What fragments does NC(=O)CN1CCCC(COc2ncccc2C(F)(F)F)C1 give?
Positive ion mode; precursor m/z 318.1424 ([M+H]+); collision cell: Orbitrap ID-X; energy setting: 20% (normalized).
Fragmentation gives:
strong | 155.1177 [C8H15N2O+], 318.1422 [C14H19F3N3O2+]
medium | 101.0708 [C4H9N2O+], 110.0963 [C7H12N+], 273.1211 [C13H16F3N2O+]
